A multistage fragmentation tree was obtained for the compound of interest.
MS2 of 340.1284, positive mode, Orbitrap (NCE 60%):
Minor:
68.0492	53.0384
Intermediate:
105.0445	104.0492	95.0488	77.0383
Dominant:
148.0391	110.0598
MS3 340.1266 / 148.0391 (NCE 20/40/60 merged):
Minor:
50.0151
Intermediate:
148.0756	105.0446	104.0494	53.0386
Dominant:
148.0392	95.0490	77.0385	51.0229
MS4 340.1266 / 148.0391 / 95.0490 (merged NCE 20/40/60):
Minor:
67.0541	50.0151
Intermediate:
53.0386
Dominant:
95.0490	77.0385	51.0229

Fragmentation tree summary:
C18H18N3O4+, minus C10H12N2O2 gives C8H6NO2+
adduct	[M+H]+
formula	C18H17N3O4
smiles	Cc1cc(OC2CN(C(=O)Cn3c(=O)oc4ccccc43)C2)ccn1
